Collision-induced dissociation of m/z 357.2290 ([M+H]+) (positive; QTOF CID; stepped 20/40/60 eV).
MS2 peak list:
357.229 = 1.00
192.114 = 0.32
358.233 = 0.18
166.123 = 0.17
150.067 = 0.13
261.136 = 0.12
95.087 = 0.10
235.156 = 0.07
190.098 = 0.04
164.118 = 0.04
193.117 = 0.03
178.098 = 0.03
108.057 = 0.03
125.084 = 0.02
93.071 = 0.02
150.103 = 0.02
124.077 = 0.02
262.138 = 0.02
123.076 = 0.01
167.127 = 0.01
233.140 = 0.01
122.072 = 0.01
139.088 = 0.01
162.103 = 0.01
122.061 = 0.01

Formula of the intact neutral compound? C20H28N4O2. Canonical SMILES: C1(c2ccnc(N3CCCC3)n2)CN(C(=O)C(C2CC2)C2CC2)CCO1.
